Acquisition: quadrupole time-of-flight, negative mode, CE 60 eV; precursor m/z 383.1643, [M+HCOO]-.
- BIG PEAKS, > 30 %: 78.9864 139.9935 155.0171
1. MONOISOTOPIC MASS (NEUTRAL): 338.1664
2. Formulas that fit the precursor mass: C15H28F2N2S2 (-0.3 ppm), C17H26N2O3S (-0.9 ppm), C16H29Cl2FN2 (-9.1 ppm); 45 CHNOPSFCl formulas within 10 ppm
3. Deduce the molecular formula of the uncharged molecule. C17H26N2O3S
4. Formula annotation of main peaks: 155.0171 C7H7O2S-; 139.9935 C6H4O2S-; 78.9864 CH3O2S-
5. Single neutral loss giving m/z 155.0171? C11H20N2O3
6. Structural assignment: CCC1CCCCN1CCNC(=O)c1ccc(S(C)(=O)=O)cc1
